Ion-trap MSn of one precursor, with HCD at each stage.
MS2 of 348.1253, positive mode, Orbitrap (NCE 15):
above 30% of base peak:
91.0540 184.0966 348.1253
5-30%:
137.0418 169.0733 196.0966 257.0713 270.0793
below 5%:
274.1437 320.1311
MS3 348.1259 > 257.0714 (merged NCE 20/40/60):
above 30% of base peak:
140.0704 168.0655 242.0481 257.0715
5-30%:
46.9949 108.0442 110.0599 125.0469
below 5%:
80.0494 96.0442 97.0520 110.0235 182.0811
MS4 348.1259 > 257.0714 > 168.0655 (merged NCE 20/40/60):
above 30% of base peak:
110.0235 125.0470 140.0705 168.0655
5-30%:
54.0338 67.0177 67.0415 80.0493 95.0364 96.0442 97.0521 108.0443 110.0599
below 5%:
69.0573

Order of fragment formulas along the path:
C18H22NO4S+ -(C7H7)-> C11H15NO4S+ -(C3H5OS)-> C8H10NO3+
ADDUCT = [M+H]+
FORMULA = C18H21NO4S
NAME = 2-(benzylsulfanyl)-N-(3,4,5-trimethoxyphenyl)acetamide
SMILES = COc1cc(NC(=O)CSCc2ccccc2)cc(OC)c1OC
